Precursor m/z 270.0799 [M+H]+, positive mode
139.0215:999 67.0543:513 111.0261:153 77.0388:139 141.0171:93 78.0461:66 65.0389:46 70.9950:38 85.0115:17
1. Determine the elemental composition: C12H15NO4S
2. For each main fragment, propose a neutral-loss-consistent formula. 141.0171 C6H5O4+, 139.0215 C7H7OS+, 111.0261 C6H7S+
3. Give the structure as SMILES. Cc1cc(C(=O)N2CCOC(C(=O)O)C2)sc1C
4. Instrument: Bruker timsTOF Pro 2
5. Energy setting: 60 eV
6. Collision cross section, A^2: 156.8
